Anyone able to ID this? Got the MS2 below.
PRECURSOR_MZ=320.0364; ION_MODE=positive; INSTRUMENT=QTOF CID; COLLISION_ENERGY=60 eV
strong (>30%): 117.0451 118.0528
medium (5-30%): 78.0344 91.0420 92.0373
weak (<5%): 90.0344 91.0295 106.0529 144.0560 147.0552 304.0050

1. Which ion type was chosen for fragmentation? [M+H]+
2. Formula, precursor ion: C15H12Cl2N3O+
3. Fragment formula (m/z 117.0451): C7H5N2+
4. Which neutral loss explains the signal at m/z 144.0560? C7H6Cl2O
5. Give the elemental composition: C15H11Cl2N3O
6. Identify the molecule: N-(3,5-dichlorophenyl)-N-methylimidazo[1,2-a]pyridine-6-carboxamide
7. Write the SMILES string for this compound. CN(C(=O)c1ccc2nccn2c1)c1cc(Cl)cc(Cl)c1
